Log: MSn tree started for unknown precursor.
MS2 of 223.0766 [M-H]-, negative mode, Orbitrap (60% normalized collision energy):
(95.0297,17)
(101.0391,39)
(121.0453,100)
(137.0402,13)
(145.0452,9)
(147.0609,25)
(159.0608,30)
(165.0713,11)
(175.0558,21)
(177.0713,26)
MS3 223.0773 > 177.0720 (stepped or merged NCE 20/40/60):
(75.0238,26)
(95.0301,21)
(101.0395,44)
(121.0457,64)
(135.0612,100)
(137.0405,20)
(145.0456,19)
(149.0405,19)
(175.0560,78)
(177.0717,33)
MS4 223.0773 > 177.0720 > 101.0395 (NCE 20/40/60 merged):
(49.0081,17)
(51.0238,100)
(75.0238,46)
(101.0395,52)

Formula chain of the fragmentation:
C12H12FO3- -(CH2O2)-> C11H10FO- -(C3H5FO)-> C8H5-
Empirical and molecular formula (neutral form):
C12H13FO3
Identify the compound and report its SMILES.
O=C(O)C1(c2cccc(F)c2)CCOCC1
